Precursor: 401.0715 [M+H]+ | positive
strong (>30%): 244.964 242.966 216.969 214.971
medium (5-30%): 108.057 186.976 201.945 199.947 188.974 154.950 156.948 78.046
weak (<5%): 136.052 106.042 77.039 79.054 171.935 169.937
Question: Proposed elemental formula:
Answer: C16H21BrN2O5
Question: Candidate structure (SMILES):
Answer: CCOC(=O)N1CCN(C(=O)c2cc(OC)c(Br)c(OC)c2)CC1
Question: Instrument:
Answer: Bruker timsTOF Pro 2
Question: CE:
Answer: 40 eV
Question: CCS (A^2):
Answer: 191.6
